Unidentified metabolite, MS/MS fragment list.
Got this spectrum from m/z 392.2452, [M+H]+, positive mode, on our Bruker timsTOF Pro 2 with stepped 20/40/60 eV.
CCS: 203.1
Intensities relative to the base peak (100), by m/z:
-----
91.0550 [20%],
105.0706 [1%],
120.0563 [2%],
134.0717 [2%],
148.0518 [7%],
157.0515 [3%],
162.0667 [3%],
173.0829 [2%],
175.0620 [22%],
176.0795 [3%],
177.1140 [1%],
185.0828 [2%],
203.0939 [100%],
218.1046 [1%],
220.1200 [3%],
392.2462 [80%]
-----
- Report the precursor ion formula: C23H30N5O+
- Assigned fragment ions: 203.0939 C10H11N4O+, 175.0620 C8H7N4O+, 91.0550 C7H7+
- m/z 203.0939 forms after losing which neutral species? C13H19N
- Telltale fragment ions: 91.0550 = benzyl/tropylium
- Give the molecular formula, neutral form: C23H29N5O
- Structure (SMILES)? CCn1cc(-c2nn(C)cc2C(=O)NCC2(Cc3ccccc3)CCCC2)cn1
